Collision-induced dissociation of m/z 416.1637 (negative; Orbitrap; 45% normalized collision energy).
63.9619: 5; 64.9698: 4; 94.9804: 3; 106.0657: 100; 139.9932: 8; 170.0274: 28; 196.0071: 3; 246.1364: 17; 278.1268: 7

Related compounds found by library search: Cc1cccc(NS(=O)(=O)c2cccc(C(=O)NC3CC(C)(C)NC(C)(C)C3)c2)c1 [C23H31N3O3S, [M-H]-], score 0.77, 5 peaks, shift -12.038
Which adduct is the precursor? [M-H]-
Candidate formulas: C14H32N3O7PS (+2.7 ppm), C21H27N3O4S (-3.0 ppm), C16H30F2NO7P (-4.4 ppm); 67 CHNOPSFCl formulas within 5 ppm
Which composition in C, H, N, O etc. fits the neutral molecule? C21H27N3O4S
What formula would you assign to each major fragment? 246.1364 C14H18N2O2-, 170.0274 C7H8NO2S-, 106.0657 C7H8N-, 64.9698 HO2S-, 63.9619 O2S-
Please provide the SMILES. CC1CN(CCNC(=O)c2cccc(S(=O)(=O)N(C)c3ccccc3)c2)CCO1
